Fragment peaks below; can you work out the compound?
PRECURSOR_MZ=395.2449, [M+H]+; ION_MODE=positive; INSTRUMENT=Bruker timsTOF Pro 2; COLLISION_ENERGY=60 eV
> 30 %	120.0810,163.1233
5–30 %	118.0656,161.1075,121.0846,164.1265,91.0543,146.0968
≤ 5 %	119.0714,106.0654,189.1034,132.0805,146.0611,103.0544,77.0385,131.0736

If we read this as [M+H]+, the neutral should be 395.2449 - 1.0073 = 394.2376 Da.
45 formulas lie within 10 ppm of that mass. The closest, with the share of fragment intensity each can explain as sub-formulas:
C20H31FN4O3 -1.0 ppm, 93%
C23H30N4O2 +1.9 ppm, 90%
C20H34N4O2S -6.7 ppm, 90%
The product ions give C23H30N4O2 and C20H31FN4O3 the same support; formula: C23H30N4O2 (+1.9 ppm, RDBE 11).
Fragment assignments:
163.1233 C10H15N2+, loss of C13H16N2O2
161.1075 C10H13N2+, loss of C13H18N2O2
146.0968 C10H12N+, loss of C13H19N3O2
120.0810 C8H10N+, loss of C15H21N3O2
118.0656 C8H8N+, loss of C15H23N3O2
106.0654 C7H8N+, loss of C16H23N3O2
91.0543 C7H7+, loss of C16H24N4O2; benzyl/tropylium
Likely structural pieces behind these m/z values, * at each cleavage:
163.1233 *N1CCN(c2ccccc2)CC1
161.1075 *N1CCN(c2ccccc2)CC1
146.0968 *CCN(CC*)c1ccccc1
Assigned: N-({4-[(morpholin-4-yl)methyl]phenyl}methyl)-4-phenylpiperazine-1-carboxamide / C23H30N4O2 / C1CN(C(=O)NCc2ccc(CN3CCOCC3)cc2)CCN1c1ccccc1
